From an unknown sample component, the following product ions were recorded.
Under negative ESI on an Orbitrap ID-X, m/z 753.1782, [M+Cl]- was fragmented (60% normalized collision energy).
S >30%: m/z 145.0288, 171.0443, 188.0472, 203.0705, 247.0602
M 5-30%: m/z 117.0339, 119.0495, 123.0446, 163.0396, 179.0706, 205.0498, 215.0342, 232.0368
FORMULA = C34H38O17
NAME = Aloenin B
SMILES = COc1cc(-c2c(C)cc(OC3OC(CO)C(O)C(O)C3O)cc2OC2OC(CO)C(O)C(O)C2OC(=O)C=Cc2ccc(O)cc2)oc(=O)c1
